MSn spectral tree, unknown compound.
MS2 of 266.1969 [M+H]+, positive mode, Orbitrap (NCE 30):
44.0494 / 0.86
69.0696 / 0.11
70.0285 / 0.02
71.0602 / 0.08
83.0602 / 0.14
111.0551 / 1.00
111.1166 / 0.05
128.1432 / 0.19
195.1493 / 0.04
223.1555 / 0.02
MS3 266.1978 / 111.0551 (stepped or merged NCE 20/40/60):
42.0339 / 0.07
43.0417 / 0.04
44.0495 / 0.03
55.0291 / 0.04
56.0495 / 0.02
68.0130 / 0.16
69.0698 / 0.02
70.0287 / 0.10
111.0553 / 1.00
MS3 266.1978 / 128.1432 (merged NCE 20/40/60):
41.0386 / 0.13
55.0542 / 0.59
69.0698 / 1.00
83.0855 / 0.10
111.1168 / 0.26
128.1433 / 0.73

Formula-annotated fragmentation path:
C13H24N5O+, minus C5H6N4O gives C8H18N+
1. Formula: C13H23N5O
2. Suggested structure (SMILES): NCCn1cc(C(=O)NCCC2CCCCC2)nn1
